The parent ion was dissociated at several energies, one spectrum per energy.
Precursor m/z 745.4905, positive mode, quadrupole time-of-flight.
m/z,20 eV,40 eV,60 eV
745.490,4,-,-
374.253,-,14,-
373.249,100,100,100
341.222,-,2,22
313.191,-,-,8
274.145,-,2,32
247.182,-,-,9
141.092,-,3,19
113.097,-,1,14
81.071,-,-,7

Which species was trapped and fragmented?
[2M+H]+
Which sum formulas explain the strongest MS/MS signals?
373.249 C22H33N2O3+, 341.222 C21H29N2O2+, 274.145 C16H20NO3+, 141.092 C8H13O2+, 113.097 C7H13O+
Q: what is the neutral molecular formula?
C22H32N2O3
Output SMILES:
COCCC1(C(=O)Nc2ccc(C(=O)N3CCCCC3C)cc2C)CCC1
